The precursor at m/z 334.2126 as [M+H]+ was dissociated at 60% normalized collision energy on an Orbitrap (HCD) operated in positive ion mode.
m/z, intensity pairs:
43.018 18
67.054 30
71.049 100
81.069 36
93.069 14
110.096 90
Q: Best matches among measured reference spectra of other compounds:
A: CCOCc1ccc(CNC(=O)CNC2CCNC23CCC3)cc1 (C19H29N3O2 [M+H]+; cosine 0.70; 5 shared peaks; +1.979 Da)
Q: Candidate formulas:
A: C18H27N3O3 (+0.2 ppm), C13H28ClN7O (+2.8 ppm), C15H28FN3O4 (-3.2 ppm), C13H27F4N3O2 (+4.2 ppm), C16H32NO4P (-4.7 ppm); 9 CHNOPSFCl formulas within 5 ppm
Q: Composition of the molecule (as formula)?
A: C18H27N3O3
Q: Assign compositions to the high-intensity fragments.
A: 110.096 C7H12N+, 93.069 C7H9+, 81.069 C6H9+, 71.049 C4H7O+, 67.054 C5H7+, 43.018 C2H3O+
Q: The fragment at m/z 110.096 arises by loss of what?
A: C11H16N2O3
Q: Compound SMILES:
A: CC(C)c1noc(C23CCCC2CN(CC2(CC(=O)O)CC2)C3)n1
